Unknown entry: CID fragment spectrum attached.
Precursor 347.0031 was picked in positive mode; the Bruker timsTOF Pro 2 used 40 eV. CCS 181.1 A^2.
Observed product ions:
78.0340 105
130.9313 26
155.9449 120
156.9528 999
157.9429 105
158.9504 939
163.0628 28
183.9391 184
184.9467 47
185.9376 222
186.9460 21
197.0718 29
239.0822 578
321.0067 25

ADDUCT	[M+H]+
FORMULA	C15H11BrN2O3
SMILES	O=C1CCc2ccc(OC(=O)c3ccncc3Br)cc2N1
